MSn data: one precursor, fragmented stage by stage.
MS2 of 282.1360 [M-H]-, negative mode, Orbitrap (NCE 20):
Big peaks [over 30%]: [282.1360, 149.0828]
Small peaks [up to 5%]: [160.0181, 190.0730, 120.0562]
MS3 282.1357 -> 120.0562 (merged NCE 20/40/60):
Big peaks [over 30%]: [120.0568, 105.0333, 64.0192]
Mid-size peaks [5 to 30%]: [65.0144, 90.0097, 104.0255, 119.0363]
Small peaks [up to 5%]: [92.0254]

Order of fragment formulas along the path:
C15H16N5O- -(C9H10N2O)-> C6H6N3-
Q: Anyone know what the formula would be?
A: C15H17N5O
Q: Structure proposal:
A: CCc1nn(C)c2n[nH]c(NC(=O)c3ccc(C)cc3)c12
